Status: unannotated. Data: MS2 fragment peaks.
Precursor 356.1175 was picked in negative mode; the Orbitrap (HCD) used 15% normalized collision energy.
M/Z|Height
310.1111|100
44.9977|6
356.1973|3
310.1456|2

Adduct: [M+HCOO]-
Formula: C15H21NO4S
Smiles: CCCCOc1ccc(C(=O)NC2CCS(=O)(=O)C2)cc1
